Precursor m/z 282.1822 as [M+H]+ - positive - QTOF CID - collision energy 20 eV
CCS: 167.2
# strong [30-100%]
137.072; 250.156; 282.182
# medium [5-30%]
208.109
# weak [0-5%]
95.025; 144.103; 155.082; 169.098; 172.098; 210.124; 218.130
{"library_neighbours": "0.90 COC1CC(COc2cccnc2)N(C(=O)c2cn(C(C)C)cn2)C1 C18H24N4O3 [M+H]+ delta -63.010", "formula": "C14H23N3O3", "precursor_ion": "C14H24N3O3+", "neutral_losses": "CH4O (methanol) to 250.156", "rdbe": "5", "smiles": "n1cn(C(C)C)cc1C(=O)N1CC(OC)CC1COC"}
